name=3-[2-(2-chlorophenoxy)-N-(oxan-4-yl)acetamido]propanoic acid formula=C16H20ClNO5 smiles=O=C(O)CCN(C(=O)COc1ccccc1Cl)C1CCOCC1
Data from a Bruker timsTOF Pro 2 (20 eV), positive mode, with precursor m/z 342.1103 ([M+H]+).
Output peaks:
Ion m/z      height       Ion
240.043      100          C11H11ClNO3+
258.053      39           C11H13ClNO4+
198.032      25           C9H9ClNO2+
85.065       17           C5H9O+
342.111      12           C16H21ClNO5+
112.040      10           C5H6NO2+
